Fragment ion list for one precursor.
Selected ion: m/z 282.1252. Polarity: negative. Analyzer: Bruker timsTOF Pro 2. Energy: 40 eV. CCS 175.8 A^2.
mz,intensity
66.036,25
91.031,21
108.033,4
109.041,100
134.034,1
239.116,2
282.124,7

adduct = [M-H]-
formula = C16H17N3O2
smiles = NC(=O)c1cc(C(=O)NC2CCCc3ccccc32)c[nH]1
